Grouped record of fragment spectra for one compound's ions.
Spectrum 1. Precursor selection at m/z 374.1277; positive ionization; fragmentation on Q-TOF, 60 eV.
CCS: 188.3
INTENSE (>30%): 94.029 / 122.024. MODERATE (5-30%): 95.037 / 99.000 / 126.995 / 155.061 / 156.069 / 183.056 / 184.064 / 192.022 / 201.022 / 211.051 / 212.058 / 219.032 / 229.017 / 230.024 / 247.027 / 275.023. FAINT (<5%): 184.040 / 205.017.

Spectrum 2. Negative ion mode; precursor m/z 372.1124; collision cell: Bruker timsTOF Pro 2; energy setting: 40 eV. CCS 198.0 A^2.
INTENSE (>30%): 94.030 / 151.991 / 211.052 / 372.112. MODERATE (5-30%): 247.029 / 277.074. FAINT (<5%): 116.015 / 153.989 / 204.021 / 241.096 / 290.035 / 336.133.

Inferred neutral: 373.1204 from 374.1277 as [M+H]+, 373.1197 from 372.1124 as [M-H]-
FORMULA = C19H20ClN3O3
FRAGMENTS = from the [M+H]+ precursor, 275.023 C13H8ClN2O3+, 247.027 C12H8ClN2O2+, 211.051 C12H7N2O2+, 122.024 C6H4NO2+, 94.029 C5H4NO+
SMILES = O=C(Nc1ccc(Cl)c(C(=O)NC2CCCCC2)c1)c1cc[nH]c(=O)c1
